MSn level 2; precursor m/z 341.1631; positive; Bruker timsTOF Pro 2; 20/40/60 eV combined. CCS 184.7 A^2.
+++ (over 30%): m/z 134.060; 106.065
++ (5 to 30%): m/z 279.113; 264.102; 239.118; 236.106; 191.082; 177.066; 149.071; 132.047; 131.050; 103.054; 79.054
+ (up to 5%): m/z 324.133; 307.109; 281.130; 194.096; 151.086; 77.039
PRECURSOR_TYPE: [M+H]+. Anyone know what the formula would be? C18H20N4O3. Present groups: amide; urea; benzene ring. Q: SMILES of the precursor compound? NC(=O)NC(CC(=O)NC(C(N)=O)c1ccccc1)c1ccccc1.
